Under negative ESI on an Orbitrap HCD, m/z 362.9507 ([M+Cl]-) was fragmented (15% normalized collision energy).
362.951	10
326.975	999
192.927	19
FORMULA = C10H9IN4O
FRAGMENTS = 326.975 C10H8IN4O-
SMILES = c1(I)cn[nH]c1C(=O)NCc1ccccn1
